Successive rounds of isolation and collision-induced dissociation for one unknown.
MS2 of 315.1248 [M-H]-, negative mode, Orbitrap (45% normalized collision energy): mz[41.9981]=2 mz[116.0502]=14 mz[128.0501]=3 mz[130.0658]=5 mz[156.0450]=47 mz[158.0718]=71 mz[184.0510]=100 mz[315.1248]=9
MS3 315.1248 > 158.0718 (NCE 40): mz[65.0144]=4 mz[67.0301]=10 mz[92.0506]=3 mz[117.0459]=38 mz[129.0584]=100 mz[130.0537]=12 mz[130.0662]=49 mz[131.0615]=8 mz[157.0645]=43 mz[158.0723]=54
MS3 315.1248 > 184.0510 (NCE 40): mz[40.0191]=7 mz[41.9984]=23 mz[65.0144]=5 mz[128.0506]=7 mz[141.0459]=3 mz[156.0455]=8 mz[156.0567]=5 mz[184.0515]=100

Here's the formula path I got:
C19H15N4O- -(C10H7NO)-> C9H8N3-
C19H15N4O- -(C9H9N)-> C10H6N3O-
1. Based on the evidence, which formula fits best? C19H16N4O
2. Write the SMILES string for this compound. O=C(Cn1ccc2ccccc21)Nc1ccc(-c2ccn[nH]2)cc1
